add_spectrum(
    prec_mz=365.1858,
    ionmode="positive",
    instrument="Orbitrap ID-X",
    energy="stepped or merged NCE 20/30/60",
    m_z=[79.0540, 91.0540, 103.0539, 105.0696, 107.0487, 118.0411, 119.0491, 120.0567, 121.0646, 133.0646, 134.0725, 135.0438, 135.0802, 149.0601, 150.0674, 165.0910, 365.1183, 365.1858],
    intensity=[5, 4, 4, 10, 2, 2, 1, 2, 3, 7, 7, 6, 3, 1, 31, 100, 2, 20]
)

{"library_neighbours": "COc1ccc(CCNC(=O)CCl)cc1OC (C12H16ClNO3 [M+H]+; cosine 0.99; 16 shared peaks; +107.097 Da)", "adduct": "[M+H]+", "candidate_formulas": "C22H24N2O3 (-0.5 ppm), C14H26ClFN6O2 (-1.3 ppm), C15H29F4O3P (-1.4 ppm), C17H25ClN6O (+1.9 ppm); 29 CHNOPSFCl formulas within 5 ppm", "formula": "C22H24N2O3", "fragments": "165.0910 C10H13O2+, 150.0674 C9H10O2+, 135.0438 C8H7O2+, 134.0725 C9H10O+, 133.0646 C9H9O+, 105.0696 C8H9+, 103.0539 C8H7+, 79.0540 C6H7+", "groups": "methoxy; benzene ring; pyrimidine", "smiles": "COc1ccc(CCn2c(C)nc(=O)c(-c3ccccc3)c2C)cc1OC"}
